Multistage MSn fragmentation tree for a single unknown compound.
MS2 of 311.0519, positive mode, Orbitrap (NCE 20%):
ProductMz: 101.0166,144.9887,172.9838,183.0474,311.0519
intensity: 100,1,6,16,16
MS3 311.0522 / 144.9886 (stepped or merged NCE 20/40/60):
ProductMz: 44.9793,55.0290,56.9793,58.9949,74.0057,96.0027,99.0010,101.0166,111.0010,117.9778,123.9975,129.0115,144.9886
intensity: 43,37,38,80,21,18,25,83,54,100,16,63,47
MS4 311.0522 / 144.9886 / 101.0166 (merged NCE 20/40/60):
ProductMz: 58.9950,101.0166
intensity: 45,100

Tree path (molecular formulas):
C13H15N2O3S2+, minus C9H10O3 gives C4H5N2S2+, minus CS gives C3H5N2S+
PRECURSOR_TYPE: [M+H]+
Which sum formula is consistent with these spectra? C13H14N2O3S2
What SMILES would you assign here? COc1cccc(SCC(=O)Nc2nccs2)c1OC
